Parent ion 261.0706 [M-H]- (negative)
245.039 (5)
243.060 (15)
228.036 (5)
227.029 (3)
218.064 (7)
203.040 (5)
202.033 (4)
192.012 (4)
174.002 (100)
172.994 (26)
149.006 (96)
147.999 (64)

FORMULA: C13H14N2O2S
PRECURSOR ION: C13H13N2O2S-
SMILES: C(C)(C)c1nc(-c2ccc(O)c(C(N)=O)c2)cs1
INSTRUMENT: Bruker timsTOF Pro 2
COLLISION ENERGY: 40 eV
CCS: 164.3
